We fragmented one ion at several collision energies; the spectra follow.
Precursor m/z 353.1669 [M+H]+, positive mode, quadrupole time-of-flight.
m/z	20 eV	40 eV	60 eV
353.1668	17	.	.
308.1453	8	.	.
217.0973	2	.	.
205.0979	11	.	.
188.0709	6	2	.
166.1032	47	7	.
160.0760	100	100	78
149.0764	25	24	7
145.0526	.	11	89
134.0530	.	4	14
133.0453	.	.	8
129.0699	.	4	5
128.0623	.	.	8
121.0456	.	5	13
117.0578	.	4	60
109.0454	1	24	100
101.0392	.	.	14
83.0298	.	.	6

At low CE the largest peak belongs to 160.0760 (C10H10NO+); by high CE, 109.0454 (C7H6F+) is largest.
Question: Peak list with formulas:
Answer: 205.0979 C11H13N2O2+, 166.1032 C10H13FN+, 160.0760 C10H10NO+, 149.0764 C10H10F+, 145.0526 C9H7NO+, 134.0530 C9H7F+, 121.0456 C8H6F+, 117.0578 C8H7N+
Question: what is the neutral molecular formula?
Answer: C21H21FN2O2
Question: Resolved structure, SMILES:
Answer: COc1ccc2[nH]cc(CC(=O)NCC3(c4ccccc4F)CC3)c2c1
